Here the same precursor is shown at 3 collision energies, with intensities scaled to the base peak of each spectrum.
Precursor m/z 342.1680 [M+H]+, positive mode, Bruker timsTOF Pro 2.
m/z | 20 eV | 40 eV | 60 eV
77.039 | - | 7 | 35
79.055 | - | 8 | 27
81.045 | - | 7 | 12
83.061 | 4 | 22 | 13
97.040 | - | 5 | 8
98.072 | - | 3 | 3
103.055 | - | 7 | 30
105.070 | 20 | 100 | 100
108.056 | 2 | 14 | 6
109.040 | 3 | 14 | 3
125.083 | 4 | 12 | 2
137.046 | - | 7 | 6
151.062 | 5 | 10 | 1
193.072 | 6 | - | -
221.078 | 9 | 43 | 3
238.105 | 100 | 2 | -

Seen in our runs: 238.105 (C8H12N7O2+) tops the low-energy scan, 105.070 (C8H9+) tops the high-energy scan.
Assign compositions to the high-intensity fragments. 238.105 C8H12N7O2+; 221.078 C8H9N6O2+; 151.062 C6H7N4O+; 105.070 C8H9+; 103.055 C8H7+; 81.045 C4H5N2+; 79.055 C6H7+; 77.039 C6H5+. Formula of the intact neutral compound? C16H19N7O2. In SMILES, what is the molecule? Cc1nc(Cn2nnc(NC(=O)NC(C)c3ccccc3)c2C)no1.
